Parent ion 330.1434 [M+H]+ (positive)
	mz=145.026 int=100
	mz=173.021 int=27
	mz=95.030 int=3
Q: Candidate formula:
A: C15H18F3N3O2
Q: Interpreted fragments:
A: 173.021 C8H4F3O+; 145.026 C7H4F3+
Q: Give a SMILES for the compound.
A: CCNC(=O)N1CCN(C(=O)c2ccccc2C(F)(F)F)CC1
Q: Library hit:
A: N-ethyl-4-[2-(trifluoromethyl)benzoyl]piperazine-1-carboxamide
Q: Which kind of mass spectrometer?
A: Bruker timsTOF Pro 2
Q: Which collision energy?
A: 60 eV
